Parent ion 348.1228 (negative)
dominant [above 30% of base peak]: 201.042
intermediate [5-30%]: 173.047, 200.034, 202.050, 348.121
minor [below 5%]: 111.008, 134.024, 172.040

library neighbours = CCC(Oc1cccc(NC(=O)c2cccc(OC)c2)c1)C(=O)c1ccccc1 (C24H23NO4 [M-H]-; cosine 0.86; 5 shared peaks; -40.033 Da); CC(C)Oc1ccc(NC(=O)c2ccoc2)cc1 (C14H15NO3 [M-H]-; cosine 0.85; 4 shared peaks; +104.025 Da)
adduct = [M-H]-
neutral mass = 349.1314
candidate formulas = C14H24FN3O2S2 (+1.9 ppm), C14H24NO7P (+3.0 ppm), C21H19NO4 (-3.8 ppm), C10H25Cl2N5O4 (+4.9 ppm); 38 CHNOPSFCl formulas within 5 ppm
formula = C21H19NO4
groups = amide; ketone; benzene ring; furan
smiles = c1(NC(=O)c2ccco2)cccc(OC(C)C(=O)c2ccc(C)cc2)c1
instrument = Orbitrap ID-X
collision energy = 30% (normalized)
